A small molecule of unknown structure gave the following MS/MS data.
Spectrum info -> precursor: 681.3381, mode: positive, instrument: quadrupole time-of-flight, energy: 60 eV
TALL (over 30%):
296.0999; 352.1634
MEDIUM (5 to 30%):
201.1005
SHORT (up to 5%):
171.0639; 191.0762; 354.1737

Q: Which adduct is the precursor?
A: [2M+Na]+
Q: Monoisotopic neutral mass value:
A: 329.1739
Q: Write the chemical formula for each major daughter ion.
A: 352.1634 C18H23N3NaO3+; 296.0999 C14H15N3NaO3+; 201.1005 C10H14N2NaO+
Q: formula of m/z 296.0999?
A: C14H15N3NaO3+
Q: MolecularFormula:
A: C18H23N3O3
Q: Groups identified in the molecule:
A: amide, benzene ring
Q: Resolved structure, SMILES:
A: c1(C(=O)NCCNC(=O)c2cc(C(C)CC)no2)cccc(C)c1
Q: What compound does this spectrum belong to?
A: N-(2-{[3-(butan-2-yl)-1,2-oxazol-5-yl]formamido}ethyl)-3-methylbenzamide
